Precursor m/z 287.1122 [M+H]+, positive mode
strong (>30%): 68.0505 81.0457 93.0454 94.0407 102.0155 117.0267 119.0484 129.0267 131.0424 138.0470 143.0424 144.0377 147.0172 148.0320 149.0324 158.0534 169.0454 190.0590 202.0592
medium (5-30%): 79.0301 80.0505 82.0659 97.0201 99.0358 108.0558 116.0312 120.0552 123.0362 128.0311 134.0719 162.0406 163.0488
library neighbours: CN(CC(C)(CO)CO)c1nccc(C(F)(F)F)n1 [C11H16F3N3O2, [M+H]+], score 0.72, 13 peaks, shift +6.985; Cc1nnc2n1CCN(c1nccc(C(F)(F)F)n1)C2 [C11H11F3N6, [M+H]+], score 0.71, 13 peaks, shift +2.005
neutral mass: 286.1041
formula: C12H13F3N4O
fragments: 190.0590 C7H7F3N3+, 149.0324 C5H4F3N2+, 147.0172 C5H2F3N2+, 82.0659 C5H8N+, 68.0505 C4H6N+
rdbe: 7
groups: pyrimidine, trifluoromethyl
smiles: Cc1noc(C)c1CN(C)c1nccc(C(F)(F)F)n1
instrument: Bruker timsTOF Pro 2
collision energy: 60 eV
ccs: 154.8
